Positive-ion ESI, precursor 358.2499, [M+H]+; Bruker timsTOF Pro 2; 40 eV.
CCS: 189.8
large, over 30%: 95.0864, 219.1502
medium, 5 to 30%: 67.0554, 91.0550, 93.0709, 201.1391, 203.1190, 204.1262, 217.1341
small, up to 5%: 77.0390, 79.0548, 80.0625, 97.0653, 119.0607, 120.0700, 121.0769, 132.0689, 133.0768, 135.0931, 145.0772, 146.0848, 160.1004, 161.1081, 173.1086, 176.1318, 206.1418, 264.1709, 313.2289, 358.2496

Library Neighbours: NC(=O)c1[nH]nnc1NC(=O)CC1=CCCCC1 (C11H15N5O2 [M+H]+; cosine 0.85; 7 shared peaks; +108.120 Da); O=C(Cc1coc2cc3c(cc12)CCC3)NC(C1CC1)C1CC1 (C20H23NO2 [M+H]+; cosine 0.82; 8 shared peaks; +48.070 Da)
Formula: C21H31N3O2
Smiles: O=C(CNc1ccccc1N1CCC(CO)CC1)NC(C1CC1)C1CC1
